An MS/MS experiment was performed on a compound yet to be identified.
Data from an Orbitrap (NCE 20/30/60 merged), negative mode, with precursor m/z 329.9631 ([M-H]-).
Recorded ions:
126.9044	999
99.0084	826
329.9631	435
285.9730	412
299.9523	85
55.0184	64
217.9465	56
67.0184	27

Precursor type [M-H]-; M(neutral) = 329.9631 + 1.0073 = 330.9704 Da.
Elemental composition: C11H10INO3, -0.5 ppm, RDBE 7.
Product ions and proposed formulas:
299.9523 C10H7INO2-, loss of formaldehyde (CH2O)
285.9730 C10H9INO-, loss of carbon dioxide (CO2)
217.9465 C6H5IN-, loss of C5H4O3
126.9044 I-, loss of C11H9NO3; iodide
99.0084 C4H3O3-, loss of C7H6IN
55.0184 C3H3O-, loss of C8H6INO2
Which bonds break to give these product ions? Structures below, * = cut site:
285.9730 *C1CC(=O)N(c2ccc(I)cc2)C1
217.9465 *N(*)c1ccc(I)cc1
99.0084 *C(=O)CC(*)C(=O)O
Record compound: 1-(4-iodophenyl)-5-oxopyrrolidine-3-carboxylic acid [C11H10INO3] O=C(O)C1CC(=O)N(c2ccc(I)cc2)C1
